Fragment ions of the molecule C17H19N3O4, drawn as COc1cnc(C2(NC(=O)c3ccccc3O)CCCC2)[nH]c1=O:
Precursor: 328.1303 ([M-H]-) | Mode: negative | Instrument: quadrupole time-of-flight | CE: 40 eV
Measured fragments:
193.0861 100
208.1090 56 C10H14N3O2-
176.0591 14 C9H8N2O2-
136.0400 11 C7H6NO2-
165.0905 10
148.0640 6 C8H8N2O-
118.0292 6 C7H4NO-
149.0715 6 C8H9N2O-
191.0824 6 C10H11N2O2-
93.0337 3 C6H5O-
Collision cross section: 192.7
